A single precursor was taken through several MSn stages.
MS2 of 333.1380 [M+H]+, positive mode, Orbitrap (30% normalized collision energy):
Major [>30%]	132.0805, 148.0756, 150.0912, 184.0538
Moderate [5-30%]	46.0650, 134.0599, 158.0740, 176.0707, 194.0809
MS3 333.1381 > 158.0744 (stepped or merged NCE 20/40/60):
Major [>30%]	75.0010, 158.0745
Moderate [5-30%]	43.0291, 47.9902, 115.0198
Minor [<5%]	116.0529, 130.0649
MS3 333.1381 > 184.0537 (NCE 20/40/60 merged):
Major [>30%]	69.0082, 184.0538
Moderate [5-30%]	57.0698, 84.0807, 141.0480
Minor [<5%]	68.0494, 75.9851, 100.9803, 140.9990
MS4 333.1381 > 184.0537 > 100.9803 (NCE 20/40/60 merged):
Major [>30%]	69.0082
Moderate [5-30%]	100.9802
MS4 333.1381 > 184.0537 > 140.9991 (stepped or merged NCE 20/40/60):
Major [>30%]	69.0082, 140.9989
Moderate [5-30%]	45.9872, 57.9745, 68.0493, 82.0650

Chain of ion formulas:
C16H21N4O2S+ -(C10H9NO2)-> C6H12N3S+
C16H21N4O2S+ -(C9H11NO)-> C7H10N3OS+ -(C3H7)-> C4H3N3OS+
Formula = C16H20N4O2S
Smiles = CCCCc1nnc(NC(=O)N2CC(CO)c3ccccc32)s1
